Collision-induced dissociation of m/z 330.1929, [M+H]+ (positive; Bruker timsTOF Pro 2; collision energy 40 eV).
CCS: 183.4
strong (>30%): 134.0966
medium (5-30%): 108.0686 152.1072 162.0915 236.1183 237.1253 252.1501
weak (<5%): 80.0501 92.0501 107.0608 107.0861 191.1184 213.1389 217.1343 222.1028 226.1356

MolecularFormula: C17H23N5O2. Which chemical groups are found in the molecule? amide, methoxy, pyridine, pyrrolidine. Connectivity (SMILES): COC1CN(C(=O)c2ccc(C(C)(C)C)cn2)CC1c1c[nH]nn1.
